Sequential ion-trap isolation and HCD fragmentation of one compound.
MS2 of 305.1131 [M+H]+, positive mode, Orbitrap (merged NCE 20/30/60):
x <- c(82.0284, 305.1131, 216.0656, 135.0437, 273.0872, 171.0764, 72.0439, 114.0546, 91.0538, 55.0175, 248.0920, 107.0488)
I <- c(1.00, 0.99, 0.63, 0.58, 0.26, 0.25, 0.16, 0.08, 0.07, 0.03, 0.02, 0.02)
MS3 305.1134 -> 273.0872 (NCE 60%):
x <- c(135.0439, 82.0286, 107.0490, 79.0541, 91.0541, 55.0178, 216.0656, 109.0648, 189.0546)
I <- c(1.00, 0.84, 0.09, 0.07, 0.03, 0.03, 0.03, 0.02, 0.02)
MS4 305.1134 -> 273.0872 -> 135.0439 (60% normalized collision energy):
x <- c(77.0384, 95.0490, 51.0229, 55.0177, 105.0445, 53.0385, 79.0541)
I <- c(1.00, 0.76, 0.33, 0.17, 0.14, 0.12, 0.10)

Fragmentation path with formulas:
C15H17N2O5+ -(CH4O)-> C14H13N2O4+ -(C6H6N2O2)-> C8H7O2+
Question: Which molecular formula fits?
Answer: C15H16N2O5
Question: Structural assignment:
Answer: COC(=O)c1cc(C)ccc1Oc1cc(=O)n(C)c(=O)n1C
Question: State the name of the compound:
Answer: methyl 2-[(1,3-dimethyl-2,6-dioxo-1,2,3,6-tetrahydro-4-pyrimidinyl)oxy]-5-methylbenzoate
